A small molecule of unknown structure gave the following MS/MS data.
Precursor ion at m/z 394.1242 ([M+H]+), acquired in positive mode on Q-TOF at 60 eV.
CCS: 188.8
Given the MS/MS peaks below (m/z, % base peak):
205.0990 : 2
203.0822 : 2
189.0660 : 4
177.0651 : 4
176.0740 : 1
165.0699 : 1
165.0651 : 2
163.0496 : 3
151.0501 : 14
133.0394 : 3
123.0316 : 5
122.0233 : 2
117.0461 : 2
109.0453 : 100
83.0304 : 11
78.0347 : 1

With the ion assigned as [M+H]+, the free molecule has mass 394.1242 - 1.0073 = 393.1169.
Exam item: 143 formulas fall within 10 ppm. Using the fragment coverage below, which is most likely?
C18H18ClF2N5O +0.3 ppm, 100%
C17H18F2N5O2P +0.8 ppm, 100%
C16H14F3N7O2 +2.1 ppm, 100%
C18H20FN3O4S +2.7 ppm, 100%
Both C18H20FN3O4S and C16H14F3N7O2 annotate the same product ions, yet the formula is C18H20FN3O4S (+2.7 ppm, RDBE 10).
The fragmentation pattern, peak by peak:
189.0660 C10H9N2O2+, loss of C8H12FNO2S
177.0651 C9H9N2O2+, loss of C9H12FNO2S
151.0501 C7H7N2O2+, loss of C11H14FNO2S
133.0394 C7H5N2O+, loss of C11H16FNO3S
123.0316 C6H5NO2+, loss of C12H16FN2O2S
109.0453 C7H6F+, loss of C11H15N3O4S; fluorobenzyl
Cleaved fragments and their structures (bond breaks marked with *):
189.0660 *CCN(CC*)c1ccc(C(=O)O)cn1
123.0316 *c1ccc(C(=O)O)cn1
109.0453 *Cc1ccc(F)cc1
Solution: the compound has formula C18H20FN3O4S and SMILES O=C(O)c1ccc(N2CCC(NS(=O)(=O)Cc3ccc(F)cc3)CC2)nc1.
